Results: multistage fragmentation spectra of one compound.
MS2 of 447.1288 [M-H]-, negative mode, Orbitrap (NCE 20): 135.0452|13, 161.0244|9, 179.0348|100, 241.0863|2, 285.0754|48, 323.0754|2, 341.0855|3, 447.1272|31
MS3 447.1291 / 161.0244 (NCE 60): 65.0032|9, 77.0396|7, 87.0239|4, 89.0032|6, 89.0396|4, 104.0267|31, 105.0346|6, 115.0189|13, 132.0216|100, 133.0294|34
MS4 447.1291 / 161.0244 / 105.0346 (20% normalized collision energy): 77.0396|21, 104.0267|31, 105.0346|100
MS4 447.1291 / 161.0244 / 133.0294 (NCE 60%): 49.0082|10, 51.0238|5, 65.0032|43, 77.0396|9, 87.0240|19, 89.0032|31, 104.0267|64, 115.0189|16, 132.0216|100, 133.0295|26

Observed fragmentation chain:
C22H23O10-, minus C13H18O7 gives C9H5O3-, minus C2O2 gives C7H5O-
C22H23O10-, minus C13H18O7 gives C9H5O3-, minus CO gives C8H5O2-
Formula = C22H24O10
Smiles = c1cc(O)c(O)cc1C=CC(=O)OCc1ccccc1OC1OC(CO)C(O)C(O)C1O
Name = populoside
Reported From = Populus ussuriensis, Populus suaveolens, Populus grandidentata
